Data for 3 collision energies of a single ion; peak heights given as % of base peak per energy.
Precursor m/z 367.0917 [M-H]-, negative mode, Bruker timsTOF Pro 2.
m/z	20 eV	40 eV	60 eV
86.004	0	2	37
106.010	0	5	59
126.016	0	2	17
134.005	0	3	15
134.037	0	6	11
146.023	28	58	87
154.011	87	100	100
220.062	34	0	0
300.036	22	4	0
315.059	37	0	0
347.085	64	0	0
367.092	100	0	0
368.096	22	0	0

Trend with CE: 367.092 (C17H14F3N2O4-) dominant early, 154.011 (C7H2F2NO-) dominant late.
Question: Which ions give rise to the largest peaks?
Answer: 347.085 C17H13F2N2O4-, 220.062 C11H10NO4-, 154.011 C7H2F2NO-, 146.023 C6H3F3N-, 134.037 C8H6O2-, 134.005 C7HFNO-, 126.016 C6H2F2N-, 106.010 C6HFN-
Question: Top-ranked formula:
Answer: C17H15F3N2O4
Question: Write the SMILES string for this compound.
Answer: COc1ccc(OC)c(C(=O)NCC(=O)Nc2ccc(F)c(F)c2F)c1
